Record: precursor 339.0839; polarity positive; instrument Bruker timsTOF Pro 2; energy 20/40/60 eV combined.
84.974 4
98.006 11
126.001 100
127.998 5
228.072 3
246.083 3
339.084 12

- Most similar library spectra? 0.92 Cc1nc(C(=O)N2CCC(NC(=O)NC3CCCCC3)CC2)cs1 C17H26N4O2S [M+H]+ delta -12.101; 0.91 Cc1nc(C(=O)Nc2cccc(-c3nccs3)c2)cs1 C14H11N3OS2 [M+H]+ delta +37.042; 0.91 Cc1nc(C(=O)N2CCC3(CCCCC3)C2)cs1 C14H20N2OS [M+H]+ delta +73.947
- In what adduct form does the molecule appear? [M+H]+
- Possible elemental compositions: C13H19ClO8 (-0.7 ppm), C15H18N2O3S2 (+2.2 ppm), C10H19ClN6OS2 (+4.7 ppm), C14H21Cl2FN2S (-6.0 ppm); 109 CHNOPSFCl formulas within 10 ppm
- Give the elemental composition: C15H18N2O3S2
- What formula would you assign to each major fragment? 126.001 C5H4NOS+; 98.006 C4H4NS+
- What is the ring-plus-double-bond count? 8
- Inferred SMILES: CCN(C(=O)c1csc(C)n1)c1ccccc1S(=O)(=O)CC
